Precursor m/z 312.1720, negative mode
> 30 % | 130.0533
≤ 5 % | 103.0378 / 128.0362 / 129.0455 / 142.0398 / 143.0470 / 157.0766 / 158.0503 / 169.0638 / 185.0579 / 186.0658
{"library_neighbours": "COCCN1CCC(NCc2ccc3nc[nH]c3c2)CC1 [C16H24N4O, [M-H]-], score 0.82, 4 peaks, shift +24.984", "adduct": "[M-H]-", "formula": "C18H23N3O2", "fragments": "130.0533 C8H6N2-", "smiles": "O=C(Cc1ccc2[nH]ncc2c1)N1CCC(C2CCOC2)CC1", "instrument": "Bruker timsTOF Pro 2", "collision_energy": "60 eV", "ccs": "174.7"}
